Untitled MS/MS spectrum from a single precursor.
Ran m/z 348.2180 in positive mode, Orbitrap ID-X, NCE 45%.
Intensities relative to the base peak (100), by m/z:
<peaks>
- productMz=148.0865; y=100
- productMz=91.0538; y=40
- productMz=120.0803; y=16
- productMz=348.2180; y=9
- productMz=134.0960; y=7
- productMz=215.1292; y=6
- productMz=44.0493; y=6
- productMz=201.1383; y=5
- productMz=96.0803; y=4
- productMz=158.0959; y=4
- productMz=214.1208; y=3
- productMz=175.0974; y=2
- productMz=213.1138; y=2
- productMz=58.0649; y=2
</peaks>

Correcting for [M+H]+, the parent compound comes out at 348.2180 - 1.0073 = 347.2107 Da.
Mass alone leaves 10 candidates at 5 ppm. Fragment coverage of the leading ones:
C21H25N5 -0.8 ppm, 100%
C13H29N7O2S +1.1 ppm, 38%
C20H29NO4 +3.1 ppm, 44%
C18H31F2NOS +3.7 ppm, 38%
C18H26FN5O -4.1 ppm, 100%
Coverage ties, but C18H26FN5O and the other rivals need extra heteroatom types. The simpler C21H25N5 is right (-0.8 ppm; RDBE 12).
Annotated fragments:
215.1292 C12H15N4+, loss of C9H11N
148.0865 C8H10N3+, loss of C13H16N2
134.0960 C9H12N+, loss of C12H14N4
120.0803 C8H10N+, loss of C13H16N4
91.0538 C7H7+, loss of C14H19N5; benzyl/tropylium
Possible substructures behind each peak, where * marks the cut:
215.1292 *C1CN(c2cc(C)nc3cc(C)nn23)CC1*
148.0865 *c1cc(C)nc2cc(C)nn12
134.0960 *CN(C*)Cc1ccccc1
91.0538 *Cc1ccccc1
Output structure Cc1cc(N2CC3CN(Cc4ccccc4)CC3C2)n2nc(C)cc2n1, formula C21H25N5.
